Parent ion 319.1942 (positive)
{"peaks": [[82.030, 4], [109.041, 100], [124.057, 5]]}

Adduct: [M+H]+
Formula: C17H23FN4O
Smiles: CCC(CC)n1ncc(C(=O)NC(C)c2ncccc2F)c1C
Instrument: Bruker timsTOF Pro 2
Collision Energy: 60 eV
